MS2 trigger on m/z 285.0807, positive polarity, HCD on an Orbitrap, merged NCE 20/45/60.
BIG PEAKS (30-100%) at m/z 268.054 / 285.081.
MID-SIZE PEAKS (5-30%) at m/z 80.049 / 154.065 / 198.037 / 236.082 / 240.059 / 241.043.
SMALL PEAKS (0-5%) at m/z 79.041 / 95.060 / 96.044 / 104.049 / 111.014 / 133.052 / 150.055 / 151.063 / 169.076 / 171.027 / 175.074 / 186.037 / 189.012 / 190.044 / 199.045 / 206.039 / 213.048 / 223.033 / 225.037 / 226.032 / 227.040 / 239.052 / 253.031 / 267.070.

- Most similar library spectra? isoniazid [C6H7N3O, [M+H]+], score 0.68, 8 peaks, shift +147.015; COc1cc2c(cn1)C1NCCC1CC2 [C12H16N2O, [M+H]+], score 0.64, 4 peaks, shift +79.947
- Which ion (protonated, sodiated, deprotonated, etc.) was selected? [M+H]+
- Monoisotopic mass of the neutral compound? 284.0732
- Which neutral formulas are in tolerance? C14H12N4OS (+0.9 ppm), C10H15ClF2N2O3 (-1.8 ppm), C13H14ClFN2O2 (+2.3 ppm), C9H16O10 (-3.2 ppm), C11H10F6N2 (-4.9 ppm); 18 CHNOPSFCl formulas within 5 ppm
- What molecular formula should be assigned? C14H12N4OS
- What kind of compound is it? Organoheterocyclic compounds > Diazanaphthalenes > Benzodiazines
- Compound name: Nolatrexed
- Structure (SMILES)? Cc1ccc2[nH]c(N)nc(=O)c2c1Sc1ccncc1
